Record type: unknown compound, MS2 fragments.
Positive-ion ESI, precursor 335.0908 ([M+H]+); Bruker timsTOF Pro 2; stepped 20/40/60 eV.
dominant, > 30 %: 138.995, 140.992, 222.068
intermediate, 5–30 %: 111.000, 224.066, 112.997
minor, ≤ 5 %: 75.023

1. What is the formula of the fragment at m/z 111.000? C6H4Cl+
2. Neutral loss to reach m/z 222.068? C3H3N3O2
3. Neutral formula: C15H15ClN4O3
4. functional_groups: carboxylic acid, amide, benzene ring, piperidine, aryl chloride
5. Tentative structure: O=C(O)c1cn(C2CCCN(C(=O)c3ccccc3Cl)C2)nn1
